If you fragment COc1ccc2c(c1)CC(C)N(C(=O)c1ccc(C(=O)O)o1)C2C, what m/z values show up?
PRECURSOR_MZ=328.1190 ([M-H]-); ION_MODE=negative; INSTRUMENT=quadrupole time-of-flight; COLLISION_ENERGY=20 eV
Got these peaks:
95.014:51
109.017:4
110.025:10
147.081:9
256.134:4
284.130:100
328.120:4
Collision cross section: 187.7
